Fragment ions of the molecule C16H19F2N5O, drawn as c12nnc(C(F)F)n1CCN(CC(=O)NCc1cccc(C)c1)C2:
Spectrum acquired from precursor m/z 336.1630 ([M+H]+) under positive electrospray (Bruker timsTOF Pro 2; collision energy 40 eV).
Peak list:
{"ions": {"105.071": 999, "187.080": 816, "159.073": 402, "174.072": 353, "173.064": 204, "131.042": 135, "132.063": 73, "139.068": 64}}
CCS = 169.3
